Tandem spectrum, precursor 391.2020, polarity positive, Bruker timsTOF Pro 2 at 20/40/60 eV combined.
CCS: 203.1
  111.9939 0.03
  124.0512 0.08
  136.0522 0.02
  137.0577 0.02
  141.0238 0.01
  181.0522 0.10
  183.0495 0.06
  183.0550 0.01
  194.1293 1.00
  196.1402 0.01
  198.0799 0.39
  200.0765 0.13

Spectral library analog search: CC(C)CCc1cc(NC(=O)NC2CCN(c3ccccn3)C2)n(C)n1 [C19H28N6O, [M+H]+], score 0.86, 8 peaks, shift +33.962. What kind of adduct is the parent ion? [M+H]+. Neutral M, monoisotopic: 390.1935. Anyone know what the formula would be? C19H27ClN6O. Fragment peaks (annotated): 198.0799 C9H13ClN3+, 194.1293 C10H16N3O+, 181.0522 C9H10ClN2+. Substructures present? urea, pyridine, pyrrolidine, pyrazole, aryl chloride. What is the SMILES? C(C)(C)CCc1cc(NC(=O)NC2CCN(c3ncccc3Cl)C2)n(C)n1.
